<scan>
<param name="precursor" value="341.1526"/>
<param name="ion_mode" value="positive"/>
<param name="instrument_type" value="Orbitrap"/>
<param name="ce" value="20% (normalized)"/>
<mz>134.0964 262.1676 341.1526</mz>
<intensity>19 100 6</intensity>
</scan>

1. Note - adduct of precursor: [M+H]+
2. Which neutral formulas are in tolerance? C16H24N2O4S (-1.0 ppm), C17H17FN6O (+1.6 ppm), C16H27ClF2OS (+4.1 ppm), C20H16N6 (+4.9 ppm); 31 CHNOPSFCl formulas within 5 ppm
3. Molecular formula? C16H24N2O4S
4. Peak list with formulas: 262.1676 C15H22N2O2+; 134.0964 C9H12N+
5. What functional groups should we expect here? amide, aniline nitrogen, sulfonamide, benzene ring
6. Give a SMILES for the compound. Cc1ccc(N(CC(=O)NCC2CCCO2)S(C)(=O)=O)cc1C
